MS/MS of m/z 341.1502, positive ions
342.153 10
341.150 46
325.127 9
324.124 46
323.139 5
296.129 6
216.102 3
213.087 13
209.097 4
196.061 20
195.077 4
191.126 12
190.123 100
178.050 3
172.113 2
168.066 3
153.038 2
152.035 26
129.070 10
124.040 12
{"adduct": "[M+H]+", "neutral_mass": "340.1423", "formula": "C19H20N2O4", "fragments": "324.124 C19H18NO4+, 296.129 C18H18NO3+, 213.087 C9H13N2O4+, 196.061 C9H10NO4+, 190.123 C12H16NO+, 152.035 C7H6NO3+, 129.070 C10H9+, 124.040 C6H6NO2+", "neutral_losses": "H3N (ammonia) to 324.124, CH3NO (formamide (or NH3 + CO)) to 296.129", "groups": "amide, benzene ring, morpholine, furan", "smiles": "NC(=O)Cc1occc1C(=O)N1CCOC2(CCc3ccccc32)C1", "instrument": "Bruker timsTOF Pro 2", "collision_energy": "20 eV", "ccs": "179.1"}
